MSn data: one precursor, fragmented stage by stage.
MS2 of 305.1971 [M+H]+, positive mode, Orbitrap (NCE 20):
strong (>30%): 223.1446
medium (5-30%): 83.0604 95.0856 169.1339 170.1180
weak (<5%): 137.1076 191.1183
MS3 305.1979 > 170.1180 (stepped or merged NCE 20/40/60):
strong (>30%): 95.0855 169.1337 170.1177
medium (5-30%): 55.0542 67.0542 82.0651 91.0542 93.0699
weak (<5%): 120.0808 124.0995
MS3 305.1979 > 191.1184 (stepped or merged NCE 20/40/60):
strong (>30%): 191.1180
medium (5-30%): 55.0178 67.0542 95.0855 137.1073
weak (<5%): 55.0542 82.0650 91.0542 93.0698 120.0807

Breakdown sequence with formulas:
C16H25N4O2+ -(C5H10N2O)-> C11H15N2O+
What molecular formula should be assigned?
C16H24N4O2
Tentative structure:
COCC1(c2noc(CCn3cc(C)cn3)n2)CCCCC1
